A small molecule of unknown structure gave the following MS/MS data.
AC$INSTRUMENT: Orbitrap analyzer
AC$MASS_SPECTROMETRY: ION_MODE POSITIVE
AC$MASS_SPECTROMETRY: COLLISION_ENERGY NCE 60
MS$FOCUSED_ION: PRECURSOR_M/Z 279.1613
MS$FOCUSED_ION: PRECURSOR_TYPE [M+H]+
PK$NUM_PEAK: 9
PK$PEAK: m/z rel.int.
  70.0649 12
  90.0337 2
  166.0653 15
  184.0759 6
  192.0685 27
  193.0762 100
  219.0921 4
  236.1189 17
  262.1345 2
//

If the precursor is [M+H]+, then M = 279.1613 - 1.0073 = 278.1540 Da.
Against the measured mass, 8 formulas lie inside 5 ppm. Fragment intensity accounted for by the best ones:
C14H19FN4O -1.0 ppm, 7%
C17H18N4 +3.2 ppm, 97%
C16H23ClN2 -3.4 ppm, 10%
C9H19F5N4 +3.7 ppm, 81%
C7H16F2N10 +4.6 ppm, 96%
On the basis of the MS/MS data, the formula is C17H18N4 (+3.2 ppm; 11 rings and double bonds).
So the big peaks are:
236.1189 C15H14N3+, loss of C2H5N
219.0921 C15H11N2+, loss of C2H8N2
193.0762 C13H9N2+, loss of C4H10N2
192.0685 C13H8N2+, loss of C4H11N2
166.0653 C12H8N+, loss of C5H11N3
70.0649 C4H8N+, loss of C13H11N3
Fragmentation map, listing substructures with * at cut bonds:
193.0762 *C1=Nc2ccccc2Nc2ccccc21
192.0685 *C1=Nc2ccccc2Nc2ccccc21
166.0653 *c1ccccc1Nc1ccccc1*
70.0649 *CCNCC*
The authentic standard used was DREADD agonist 21, C17H18N4, SMILES c1ccc2c(c1)N=C(N1CCNCC1)c1ccccc1N2.
